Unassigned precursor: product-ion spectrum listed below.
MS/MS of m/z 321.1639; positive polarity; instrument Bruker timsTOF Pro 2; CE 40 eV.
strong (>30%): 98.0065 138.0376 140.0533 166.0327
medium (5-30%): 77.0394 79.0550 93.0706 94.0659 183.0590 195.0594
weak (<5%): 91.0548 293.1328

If [M+H]+ is correct, the neutral compound is 321.1639 - 1.0073 = 320.1566 Da.
Of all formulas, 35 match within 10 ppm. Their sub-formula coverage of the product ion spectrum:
C17H24N2O2S +2.4 ppm, 89%
C12H25ClN6S +5.1 ppm, 55%
C10H21FN8OS +7.2 ppm, 87%
Highest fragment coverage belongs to C17H24N2O2S, which deviates by +2.4 ppm and has RDBE 7.
Peak-by-peak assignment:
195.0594 C9H11N2OS+, loss of C8H14O
166.0327 C8H8NOS+, loss of C9H17NO
140.0533 C7H10NS+, loss of C10H15NO2
138.0376 C7H8NS+, loss of C10H17NO2
98.0065 C4H4NS+, loss of C13H21NO2
Interpreted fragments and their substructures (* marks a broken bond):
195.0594 *CNC(=O)c1cnc(CC2CC2)s1
166.0327 *C(=O)c1cnc(CC2CC2)s1
140.0533 *c1cnc(CC2CC2)s1
138.0376 *c1cnc(CC2CC2)s1
Output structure O=C(NCCC1CCC2(CCC2)O1)c1cnc(CC2CC2)s1, formula C17H24N2O2S.
